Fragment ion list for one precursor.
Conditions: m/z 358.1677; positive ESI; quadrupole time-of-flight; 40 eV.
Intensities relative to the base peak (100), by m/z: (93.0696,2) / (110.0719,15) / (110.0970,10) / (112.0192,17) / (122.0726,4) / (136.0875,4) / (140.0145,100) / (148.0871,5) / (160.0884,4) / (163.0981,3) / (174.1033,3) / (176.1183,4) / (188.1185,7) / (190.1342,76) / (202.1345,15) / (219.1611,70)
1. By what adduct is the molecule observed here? [M+H]+
2. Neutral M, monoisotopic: 357.1601
3. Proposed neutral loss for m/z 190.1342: C7H5FN2O2
4. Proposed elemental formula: C18H20FN5O2
5. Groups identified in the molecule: amide, phenol, pyridine, pyrrolidine, aryl fluoride
6. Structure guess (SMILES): O=C(c1cc(F)cnc1O)N1CC(c2nc(C3CC3)n[nH]2)C(C2CC2)C1
7. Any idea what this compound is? 3-[(3R,4R)-3-cyclopropyl-4-(3-cyclopropyl-1H-1,2,4-triazol-5-yl)pyrrolidine-1-carbonyl]-5-fluoropyridin-2-ol
